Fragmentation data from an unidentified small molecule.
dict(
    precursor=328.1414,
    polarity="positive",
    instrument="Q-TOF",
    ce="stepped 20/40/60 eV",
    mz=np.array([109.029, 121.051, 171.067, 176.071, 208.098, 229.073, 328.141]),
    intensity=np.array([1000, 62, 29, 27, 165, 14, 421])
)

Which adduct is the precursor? [M+H]+. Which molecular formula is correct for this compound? C16H17N5O3. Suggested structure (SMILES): COC1CC(c2nnc3cnccn23)N(C(=O)c2ccc(C)o2)C1.
